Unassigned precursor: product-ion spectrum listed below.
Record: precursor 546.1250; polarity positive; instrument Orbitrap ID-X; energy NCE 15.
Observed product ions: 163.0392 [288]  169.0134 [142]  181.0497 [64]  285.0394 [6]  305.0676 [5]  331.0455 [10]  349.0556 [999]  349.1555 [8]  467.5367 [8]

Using [M+NH4]+, the arithmetic 546.1250 - 18.0338 gives 528.0912 Da for M.
Within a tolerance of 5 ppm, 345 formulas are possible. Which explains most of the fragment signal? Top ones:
C26H24O8S2 -0.2 ppm, 99%
C18H20N6O11S +0.2 ppm, 99%
C25H20O13 +1.5 ppm, 99%
Fragment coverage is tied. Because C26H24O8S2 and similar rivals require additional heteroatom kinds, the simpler C25H20O13 is chosen (+1.5 ppm; RDBE 16).
Major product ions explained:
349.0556 C16H13O9+, loss of C9H11NO4
181.0497 C9H9O4+, loss of C16H15NO9
169.0134 C7H5O5+, loss of C18H19NO8
163.0392 C9H7O3+, loss of C16H17NO10; caffeoyl acylium
Which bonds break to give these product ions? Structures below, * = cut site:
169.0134 *C1C=C(C(=O)O)OC(C(=O)O)C1*
Structure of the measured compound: (2S,3R,4R)-3,4-bis[[(E)-3-(3,4-dihydroxyphenyl)prop-2-enoyl]oxy]-3,4-dihydro-2H-pyran-2,6-dicarboxylic acid, C25H20O13, O=C(C=Cc1ccc(O)c(O)c1)OC1C=C(C(=O)O)OC(C(=O)O)C1OC(=O)C=Cc1ccc(O)c(O)c1.
Occurs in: Ipomoea batatas
